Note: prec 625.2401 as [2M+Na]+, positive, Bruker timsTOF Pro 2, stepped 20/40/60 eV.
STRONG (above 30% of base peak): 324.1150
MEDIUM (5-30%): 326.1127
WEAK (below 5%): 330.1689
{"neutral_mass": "301.1249", "formula": "C16H19N3OS", "precursor_ion": "C32H38N6NaO2S2+", "fragments": "324.1150 C16H19N3NaOS+", "rdbe": "9"}
